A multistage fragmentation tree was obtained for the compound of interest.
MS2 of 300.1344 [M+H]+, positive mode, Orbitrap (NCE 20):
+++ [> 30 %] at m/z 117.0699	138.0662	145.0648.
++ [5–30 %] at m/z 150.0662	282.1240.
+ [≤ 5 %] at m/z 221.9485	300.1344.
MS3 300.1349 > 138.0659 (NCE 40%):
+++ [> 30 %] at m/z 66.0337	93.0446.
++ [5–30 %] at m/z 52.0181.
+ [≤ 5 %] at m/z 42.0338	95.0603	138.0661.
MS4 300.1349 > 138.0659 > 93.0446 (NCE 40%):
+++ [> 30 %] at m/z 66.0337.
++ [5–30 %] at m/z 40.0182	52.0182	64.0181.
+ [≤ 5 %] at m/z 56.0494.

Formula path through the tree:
C16H18N3O3+ -(C10H10O2)-> C6H8N3O+ -(CH3NO)-> C5H5N2+
{"formula": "C16H17N3O3", "smiles": "Cc1cc(C(=O)NCC(Cc2ccccc2)C(=O)O)ncn1"}
